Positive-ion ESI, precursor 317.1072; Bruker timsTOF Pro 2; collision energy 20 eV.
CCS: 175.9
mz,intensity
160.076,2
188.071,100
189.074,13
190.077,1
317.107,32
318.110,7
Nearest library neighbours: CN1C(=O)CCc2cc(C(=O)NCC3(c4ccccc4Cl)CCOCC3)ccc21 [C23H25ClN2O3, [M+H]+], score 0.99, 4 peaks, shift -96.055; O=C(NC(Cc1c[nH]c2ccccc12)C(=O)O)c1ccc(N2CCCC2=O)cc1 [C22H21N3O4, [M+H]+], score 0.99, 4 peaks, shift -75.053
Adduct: [M+H]+
State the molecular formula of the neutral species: C15H16N4O2S
Determine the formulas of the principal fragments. 188.071 C11H10NO2+
Structural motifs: amide, lactam, benzene ring
Title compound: N-(5-ethyl-1,3,4-thiadiazol-2-yl)-3-(2-oxopyrrolidin-1-yl)benzamide
Structure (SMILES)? CCc1nnc(NC(=O)c2cccc(N3CCCC3=O)c2)s1
